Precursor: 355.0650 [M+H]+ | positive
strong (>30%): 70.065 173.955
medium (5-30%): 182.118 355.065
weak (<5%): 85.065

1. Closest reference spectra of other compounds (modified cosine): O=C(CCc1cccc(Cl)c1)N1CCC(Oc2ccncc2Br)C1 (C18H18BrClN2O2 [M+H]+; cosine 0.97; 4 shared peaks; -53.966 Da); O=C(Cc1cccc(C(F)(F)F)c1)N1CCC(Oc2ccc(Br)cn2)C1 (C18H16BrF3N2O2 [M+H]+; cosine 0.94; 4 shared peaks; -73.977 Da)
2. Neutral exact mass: 354.0579
3. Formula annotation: C15H19BrN2O3
4. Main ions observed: 182.118 C10H16NO2+, 173.955 C5H5BrNO+, 70.065 C4H8N+
5. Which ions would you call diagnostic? 70.065 = pyrrolinium (proline/pyrrolidine immonium)
6. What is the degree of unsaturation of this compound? 7
7. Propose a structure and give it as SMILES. O=C(C1CCOCC1)N1CCC(Oc2ccncc2Br)C1
8. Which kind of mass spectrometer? Orbitrap ID-X
9. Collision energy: NCE 20
